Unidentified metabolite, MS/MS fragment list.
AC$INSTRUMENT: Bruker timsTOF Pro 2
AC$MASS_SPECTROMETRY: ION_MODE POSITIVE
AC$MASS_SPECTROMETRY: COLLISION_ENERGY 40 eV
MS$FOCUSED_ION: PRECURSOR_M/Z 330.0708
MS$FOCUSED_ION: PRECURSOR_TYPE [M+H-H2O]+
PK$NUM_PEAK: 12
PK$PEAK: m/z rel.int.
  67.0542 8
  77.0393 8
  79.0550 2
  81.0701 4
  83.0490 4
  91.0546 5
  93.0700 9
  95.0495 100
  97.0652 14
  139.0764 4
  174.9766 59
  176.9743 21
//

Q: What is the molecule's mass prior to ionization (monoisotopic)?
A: 347.0736
Q: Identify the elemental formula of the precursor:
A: C15H15ClF2NO3+
Q: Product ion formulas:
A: 174.9766 C7H2ClF2O+, 97.0652 C6H9O+, 95.0495 C6H7O+
Q: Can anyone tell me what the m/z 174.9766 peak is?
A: C7H2ClF2O+
Q: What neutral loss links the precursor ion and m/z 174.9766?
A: C8H13NO2
Q: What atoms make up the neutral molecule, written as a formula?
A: C15H16ClF2NO4
Q: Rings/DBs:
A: 7
Q: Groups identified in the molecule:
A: carboxylic acid; amide; benzene ring; aryl fluoride; aryl chloride
Q: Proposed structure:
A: O=C(NCC(C(=O)O)C1CCOCC1)c1ccc(F)c(Cl)c1F
